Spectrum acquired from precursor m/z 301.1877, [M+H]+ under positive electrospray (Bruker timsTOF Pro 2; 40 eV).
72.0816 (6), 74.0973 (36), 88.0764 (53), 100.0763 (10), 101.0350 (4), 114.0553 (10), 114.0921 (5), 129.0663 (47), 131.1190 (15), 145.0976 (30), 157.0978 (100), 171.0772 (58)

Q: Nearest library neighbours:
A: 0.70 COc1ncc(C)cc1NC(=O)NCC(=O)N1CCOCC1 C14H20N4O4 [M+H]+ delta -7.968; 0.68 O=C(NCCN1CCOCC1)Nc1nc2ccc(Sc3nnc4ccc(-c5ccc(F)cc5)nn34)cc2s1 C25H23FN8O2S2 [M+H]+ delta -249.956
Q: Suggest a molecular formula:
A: C13H24N4O4
Q: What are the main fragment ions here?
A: 171.0772 C7H11N2O3+, 157.0978 C7H13N2O2+, 88.0764 C4H10NO+
Q: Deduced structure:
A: CCN(CC)C(=O)CNC(=O)NCC(=O)N1CCOCC1
